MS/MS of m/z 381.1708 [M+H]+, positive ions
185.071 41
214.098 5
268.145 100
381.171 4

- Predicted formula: C21H21FN4O2
- Looking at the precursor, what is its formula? C21H22FN4O2+
- Fragment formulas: 268.145 C16H18N3O+, 214.098 C12H12N3O+, 185.071 C11H9N2O+
- Hydrogen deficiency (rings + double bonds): 13
- Structural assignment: Cc1cc(C(=O)N2CCC(Oc3ncccc3F)CC2)nn1-c1ccccc1
- MS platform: Bruker timsTOF Pro 2
- Which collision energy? 20 eV
- CCS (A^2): 194.7
